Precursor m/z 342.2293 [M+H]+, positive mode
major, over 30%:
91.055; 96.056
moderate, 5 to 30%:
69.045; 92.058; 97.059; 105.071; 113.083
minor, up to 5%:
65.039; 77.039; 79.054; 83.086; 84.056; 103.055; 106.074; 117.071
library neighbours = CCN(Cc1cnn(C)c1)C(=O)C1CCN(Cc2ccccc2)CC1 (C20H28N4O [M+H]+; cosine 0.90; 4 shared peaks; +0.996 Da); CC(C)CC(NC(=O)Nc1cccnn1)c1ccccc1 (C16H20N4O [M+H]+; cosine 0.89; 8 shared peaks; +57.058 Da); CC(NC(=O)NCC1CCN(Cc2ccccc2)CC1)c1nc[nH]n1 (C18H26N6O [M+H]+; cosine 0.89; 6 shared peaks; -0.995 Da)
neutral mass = 341.2216
candidate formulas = C19H27N5O (+1.4 ppm), C19H35NS2 (+2.7 ppm), C11H31N7O3S (+3.3 ppm), C15H33ClFN3O2 (-7.4 ppm); 19 CHNOPSFCl formulas within 10 ppm
formula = C19H27N5O
precursor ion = C19H28N5O+
fragments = 113.083 C4H9N4+; 105.071 C8H9+; 96.056 C4H6N3+; 91.055 C7H7+
smiles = N(C(=O)NCc1ncn(C)n1)C(CC1CCCCC1)c1ccccc1
instrument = Bruker timsTOF Pro 2
collision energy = 60 eV
ccs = 190.5
